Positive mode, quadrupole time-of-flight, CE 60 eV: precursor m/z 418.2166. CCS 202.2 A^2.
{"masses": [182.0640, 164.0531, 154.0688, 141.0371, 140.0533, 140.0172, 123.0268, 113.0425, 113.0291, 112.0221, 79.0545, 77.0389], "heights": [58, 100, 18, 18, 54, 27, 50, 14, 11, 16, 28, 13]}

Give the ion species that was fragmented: [M+H]+. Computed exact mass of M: 417.2086. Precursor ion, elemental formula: C22H32N3O3S+. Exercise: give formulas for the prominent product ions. 182.0640 C9H12NOS+, 164.0531 C9H10NS+, 154.0688 C8H12NS+, 140.0533 C7H10NS+, 140.0172 C6H6NOS+, 123.0268 C7H7S+, 112.0221 C5H6NS+, 79.0545 C6H7+. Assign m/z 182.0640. C9H12NOS+. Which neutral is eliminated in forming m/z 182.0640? C13H20N2O2. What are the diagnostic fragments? 77.0389 = phenyl. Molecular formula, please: C22H31N3O3S. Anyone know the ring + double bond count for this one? 9. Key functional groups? amide; methoxy; aniline nitrogen; benzene ring; piperidine; thiazole. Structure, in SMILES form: COc1cc(NC2CCN(C(=O)c3sc(C)nc3CC(C)C)CC2)cc(OC)c1.
